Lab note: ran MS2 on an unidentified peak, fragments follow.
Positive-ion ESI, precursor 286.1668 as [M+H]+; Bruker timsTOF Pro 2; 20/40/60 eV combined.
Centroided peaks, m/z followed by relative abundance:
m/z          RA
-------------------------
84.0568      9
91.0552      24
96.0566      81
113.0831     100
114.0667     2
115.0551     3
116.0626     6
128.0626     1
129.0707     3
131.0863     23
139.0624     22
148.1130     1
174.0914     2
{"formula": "C15H19N5O", "groups": "urea, benzene ring", "smiles": "Cc1n[nH]c(CNC(=O)NCC2CC2c2ccccc2)n1", "name": "1-[(3-methyl-1H-1,2,4-triazol-5-yl)methyl]-3-{[(1S,2S)-2-phenylcyclopropyl]methyl}urea"}
